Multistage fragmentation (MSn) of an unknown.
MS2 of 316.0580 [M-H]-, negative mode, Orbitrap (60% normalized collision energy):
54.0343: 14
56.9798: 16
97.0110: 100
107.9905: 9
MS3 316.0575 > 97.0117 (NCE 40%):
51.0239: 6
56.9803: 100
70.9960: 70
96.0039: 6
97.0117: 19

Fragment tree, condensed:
C15H14N3OS2- -(C10H9N3OS)-> C5H5S-
Q: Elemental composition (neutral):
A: C15H15N3OS2
Q: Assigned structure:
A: c1(C)csc(C(=O)NCc2cc(-c3cccs3)nn2C)c1
